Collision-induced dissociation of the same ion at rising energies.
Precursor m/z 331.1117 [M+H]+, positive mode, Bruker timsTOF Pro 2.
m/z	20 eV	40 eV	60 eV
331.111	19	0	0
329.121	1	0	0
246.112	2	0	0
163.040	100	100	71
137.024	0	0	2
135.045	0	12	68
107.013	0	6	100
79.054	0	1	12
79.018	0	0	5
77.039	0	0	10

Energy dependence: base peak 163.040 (C9H7O3+) at low CE -> 107.013 (C6H3O2+) at high CE.
{"fragments": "163.040 C9H7O3+, 135.045 C8H7O2+, 107.013 C6H3O2+, 79.054 C6H7+", "formula": "C17H18N2O3S", "smiles": "O=C(c1ccc2c(c1)OCCO2)N1CCCCC1c1nccs1", "name": "1-(2,3-dihydro-1,4-benzodioxine-6-carbonyl)-2-(1,3-thiazol-2-yl)piperidine"}
